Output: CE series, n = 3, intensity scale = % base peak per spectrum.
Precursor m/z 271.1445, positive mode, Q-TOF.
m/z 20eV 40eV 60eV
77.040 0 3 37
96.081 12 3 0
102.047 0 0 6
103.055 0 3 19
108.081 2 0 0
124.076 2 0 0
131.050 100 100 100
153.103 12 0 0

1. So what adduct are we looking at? [M+H]+
2. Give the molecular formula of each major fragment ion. 153.103 C8H13N2O+, 131.050 C9H7O+, 103.055 C8H7+, 96.081 C6H10N+, 77.040 C6H5+
3. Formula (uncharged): C16H18N2O2
4. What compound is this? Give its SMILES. CCC(C#N)(CC)C(=O)NCc1cccc2occc12
